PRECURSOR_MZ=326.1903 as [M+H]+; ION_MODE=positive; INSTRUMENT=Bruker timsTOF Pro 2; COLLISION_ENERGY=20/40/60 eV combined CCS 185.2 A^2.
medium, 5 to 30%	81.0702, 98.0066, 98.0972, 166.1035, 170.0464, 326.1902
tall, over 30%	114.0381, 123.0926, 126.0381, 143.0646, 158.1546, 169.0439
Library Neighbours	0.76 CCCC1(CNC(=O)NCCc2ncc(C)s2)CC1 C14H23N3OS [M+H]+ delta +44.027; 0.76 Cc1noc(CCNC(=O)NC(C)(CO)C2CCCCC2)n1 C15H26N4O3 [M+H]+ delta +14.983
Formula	C16H27N3O2S
Precursor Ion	C16H28N3O2S+
Fragments	169.0439 C7H9N2OS+, 143.0646 C6H11N2S+, 123.0926 C7H11N2+
Smiles	CC(C)OC1CCC(NC(=O)NCC(C)c2nccs2)CC1
